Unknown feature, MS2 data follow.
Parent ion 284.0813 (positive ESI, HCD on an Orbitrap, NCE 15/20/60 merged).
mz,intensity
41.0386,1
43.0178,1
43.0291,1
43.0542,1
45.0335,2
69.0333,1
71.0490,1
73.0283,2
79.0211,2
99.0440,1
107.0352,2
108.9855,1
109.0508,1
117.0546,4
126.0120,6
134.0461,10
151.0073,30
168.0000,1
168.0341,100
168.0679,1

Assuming [M+H]+, what neutral mass results? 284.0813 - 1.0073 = 283.0740 Da.
Within 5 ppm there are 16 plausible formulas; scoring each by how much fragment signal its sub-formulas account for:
C10H13N5O3S +0.4 ppm, 100%
C9H15ClFN3O4 +1.8 ppm, 90%
C8H15FN3O5P +2.4 ppm, 91%
C7H11F2N5O5 +4.2 ppm, 90%
Anyone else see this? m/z 134.0461 fits C5H4N5+ from C10H13N5O3S but nothing from C8H15FN3O5P.
Fragment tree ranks C10H13N5O3S first (+0.4 ppm, RDBE 7).
MS2 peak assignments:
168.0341 C5H6N5S+, loss of C5H8O3
151.0073 C5H3N4S+, loss of C5H11NO3
134.0461 C5H4N5+, loss of C5H10O3S
117.0546 C5H9O3+, loss of C5H5N5S
Assign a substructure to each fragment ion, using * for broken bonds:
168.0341 *n1cnc2c(S)nc(N)nc21
151.0073 *c1nc(S)c2ncn(*)c2n1
134.0461 *c1nc(N)nc2c1ncn2*
117.0546 *C1CC(O)C(CO)O1
The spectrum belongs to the C10H13N5O3S compound Nc1nc(S)c2ncn(C3CC(O)C(CO)O3)c2n1.
Isomers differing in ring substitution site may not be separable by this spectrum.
